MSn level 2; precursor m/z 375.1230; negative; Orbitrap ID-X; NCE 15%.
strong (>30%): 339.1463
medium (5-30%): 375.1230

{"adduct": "[M+Cl]-", "candidate_formulas": "C18H20N4O3 (+0.2 ppm), C15H29FO3S2 (-1.8 ppm), C15H24ClF3N2O (+2.0 ppm), C13H20F4N4O2 (+4.0 ppm), C15H27ClF2N2S (-4.6 ppm); 26 CHNOPSFCl formulas within 5 ppm", "formula": "C18H20N4O3", "precursor_ion": "C18H20ClN4O3-", "groups": "amide, methoxy, benzene ring", "smiles": "Cc1nnc(-c2cc(C)n(CC(=O)Nc3ccc(OC)cc3)c2C)o1", "name": "2-[2,5-dimethyl-3-(5-methyl-1,3,4-oxadiazol-2-yl)-1H-pyrrol-1-yl]-N-(4-methoxyphenyl)acetamide"}
